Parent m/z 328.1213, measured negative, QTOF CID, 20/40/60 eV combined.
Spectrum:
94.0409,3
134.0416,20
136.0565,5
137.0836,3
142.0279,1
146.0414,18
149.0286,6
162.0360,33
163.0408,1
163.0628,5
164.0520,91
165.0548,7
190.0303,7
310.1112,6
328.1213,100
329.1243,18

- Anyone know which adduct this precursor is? [M-H]-
- Write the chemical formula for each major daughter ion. 310.1112 C16H13FN5O-, 164.0520 C9H7FNO-, 162.0360 C9H5FNO-, 146.0414 C9H5FN-, 134.0416 C8H5FN-
- Elemental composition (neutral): C16H16FN5O2
- Sum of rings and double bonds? 11
- Detected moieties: amide, lactam, aniline nitrogen, benzene ring, aryl fluoride
- In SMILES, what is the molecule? O=C1CC(C(=O)NCCNc2cnccn2)c2ccc(F)cc2N1
